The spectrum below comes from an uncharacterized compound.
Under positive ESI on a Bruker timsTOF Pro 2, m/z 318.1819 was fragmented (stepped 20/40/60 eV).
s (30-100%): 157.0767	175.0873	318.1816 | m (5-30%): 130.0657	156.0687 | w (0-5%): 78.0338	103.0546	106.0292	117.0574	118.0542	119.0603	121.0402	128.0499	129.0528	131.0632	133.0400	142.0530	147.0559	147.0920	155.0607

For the [M+H]+ case the neutral comes to 318.1819 - 1.0073 = 317.1746 Da.
Candidates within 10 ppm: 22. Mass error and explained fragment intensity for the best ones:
C8H25FN7O3P +1.8 ppm, 81%
C17H23N3O3 +2.2 ppm, 96%
C15H20FN7 -5.7 ppm, 43%
C10H20FN9O2 +7.0 ppm, 15%
C12H21F2N7O -9.3 ppm, 15%
Record: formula C17H23N3O3; mass accuracy +2.2 ppm; RDBE 8; chosen by fragment support.
Fragment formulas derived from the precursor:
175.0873 C10H11N2O+, loss of C7H13NO2
157.0767 C10H9N2+, loss of C7H15NO3
156.0687 C10H8N2+, loss of C7H16NO3
147.0559 C8H7N2O+, loss of C9H17NO2
130.0657 C9H8N+, loss of C8H16N2O3
Fragment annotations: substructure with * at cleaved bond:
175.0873 *C(=O)c1cccnc1N1CCCC1
The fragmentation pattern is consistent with O=C(NC1CCC(C(=O)O)CC1)c1cccnc1N1CCCC1, formula C17H23N3O3.
